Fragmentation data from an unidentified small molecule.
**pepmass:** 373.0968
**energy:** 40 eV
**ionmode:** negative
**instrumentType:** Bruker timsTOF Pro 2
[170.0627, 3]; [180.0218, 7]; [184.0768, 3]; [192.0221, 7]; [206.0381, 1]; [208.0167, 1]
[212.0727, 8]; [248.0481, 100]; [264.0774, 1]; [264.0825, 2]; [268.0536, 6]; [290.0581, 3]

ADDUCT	[M+HCOO]-
FORMULA	C15H18ClFN2O3
GROUPS	amide; alcohol; benzene ring; piperidine; aryl fluoride; aryl chloride
SMILES	NC(=O)CC1(O)CCCN(C(=O)c2ccc(C)c(Cl)c2F)C1
